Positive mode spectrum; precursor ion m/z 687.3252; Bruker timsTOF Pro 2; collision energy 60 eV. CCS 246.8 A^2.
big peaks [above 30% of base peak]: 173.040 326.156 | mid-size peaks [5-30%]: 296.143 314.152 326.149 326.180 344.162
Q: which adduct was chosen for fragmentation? [2M+H]+. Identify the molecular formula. C20H22FNO3. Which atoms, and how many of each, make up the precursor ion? C40H45F2N2O6+. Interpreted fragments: 173.040 C11H6FO+. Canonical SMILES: O=C(c1ccc(F)c2ccccc12)N1CCCC1C1COCCC1O.
